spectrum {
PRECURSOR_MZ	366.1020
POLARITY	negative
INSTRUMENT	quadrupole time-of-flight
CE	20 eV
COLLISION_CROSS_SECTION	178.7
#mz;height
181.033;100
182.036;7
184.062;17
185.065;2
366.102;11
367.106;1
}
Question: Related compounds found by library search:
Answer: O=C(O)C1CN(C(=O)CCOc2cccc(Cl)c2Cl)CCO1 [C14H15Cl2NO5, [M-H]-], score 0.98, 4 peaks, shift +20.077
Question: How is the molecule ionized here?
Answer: [M-H]-
Question: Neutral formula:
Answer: C17H21NO6S
Question: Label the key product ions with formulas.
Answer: 184.062 C8H10NO4-; 181.033 C9H9O2S-
Question: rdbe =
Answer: 8
Question: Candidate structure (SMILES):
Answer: O=C(O)C1CN(C(=O)CCS(=O)(=O)c2ccc3c(c2)CCC3)CCO1
